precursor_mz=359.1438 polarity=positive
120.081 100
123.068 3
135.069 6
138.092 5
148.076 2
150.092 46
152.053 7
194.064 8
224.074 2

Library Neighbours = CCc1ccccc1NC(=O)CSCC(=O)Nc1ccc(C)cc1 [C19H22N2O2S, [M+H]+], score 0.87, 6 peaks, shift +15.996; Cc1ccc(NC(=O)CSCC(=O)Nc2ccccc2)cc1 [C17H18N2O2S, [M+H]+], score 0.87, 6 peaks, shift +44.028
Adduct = [M+H]+
Formula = C19H22N2O3S
Fragments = 194.064 C10H12NOS+, 152.053 C8H10NS+, 150.092 C9H12NO+, 138.092 C8H12NO+, 135.069 C8H9NO+, 120.081 C8H10N+
Smiles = COc1ccc(C)cc1NC(=O)CSCC(=O)Nc1ccc(C)cc1
Instrument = Bruker timsTOF Pro 2
Collision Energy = 40 eV
Ccs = 194.7
